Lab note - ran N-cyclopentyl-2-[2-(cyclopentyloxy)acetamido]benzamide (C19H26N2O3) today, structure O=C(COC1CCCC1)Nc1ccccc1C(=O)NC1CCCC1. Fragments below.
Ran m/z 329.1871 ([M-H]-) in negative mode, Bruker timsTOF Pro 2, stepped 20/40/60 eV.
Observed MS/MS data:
[329.1874 100]
[242.1058 3]
[203.1189 57]
[173.0347 4]
[92.0505 49]
CCS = 184.7
